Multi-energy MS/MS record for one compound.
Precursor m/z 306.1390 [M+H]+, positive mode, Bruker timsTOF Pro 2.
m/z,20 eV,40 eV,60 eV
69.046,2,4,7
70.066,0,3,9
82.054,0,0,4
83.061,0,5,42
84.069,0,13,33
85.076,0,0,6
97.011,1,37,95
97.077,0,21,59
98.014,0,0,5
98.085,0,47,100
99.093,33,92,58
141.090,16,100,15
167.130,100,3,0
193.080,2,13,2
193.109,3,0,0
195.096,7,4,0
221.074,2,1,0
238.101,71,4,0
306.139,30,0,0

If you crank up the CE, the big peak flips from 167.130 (C8H15N4+) to 98.085 (C5H10N2+).
1. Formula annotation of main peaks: 238.101 C11H16N3OS+; 193.080 C10H13N2S+; 167.130 C8H15N4+; 141.090 C6H11N3O+; 99.093 C5H11N2+; 98.085 C5H10N2+; 97.077 C5H9N2+; 97.011 C5H5S+
2. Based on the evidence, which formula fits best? C14H19N5OS
3. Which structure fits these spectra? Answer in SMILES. CN1CCN(C(=O)NCc2ccsc2)CC1c1ncc[nH]1
